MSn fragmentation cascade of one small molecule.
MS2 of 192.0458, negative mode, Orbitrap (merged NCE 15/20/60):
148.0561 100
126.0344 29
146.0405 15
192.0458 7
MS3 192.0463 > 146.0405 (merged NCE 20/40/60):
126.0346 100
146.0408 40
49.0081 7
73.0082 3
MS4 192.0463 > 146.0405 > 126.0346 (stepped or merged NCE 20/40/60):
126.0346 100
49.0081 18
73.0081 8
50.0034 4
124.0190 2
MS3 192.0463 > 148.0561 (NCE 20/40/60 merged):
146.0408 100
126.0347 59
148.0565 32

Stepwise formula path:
C10H7FNO2- -(CH2O2)-> C9H5FN- -(FH)-> C9H4N-
C10H7FNO2- -(CO2)-> C9H7FN-
Adduct	[M-H]-
Formula	C10H8FNO2
Smiles	O=C(O)Cc1c[nH]c2ccc(F)cc12
Name	5-Fluoroindole-3-acetic acid
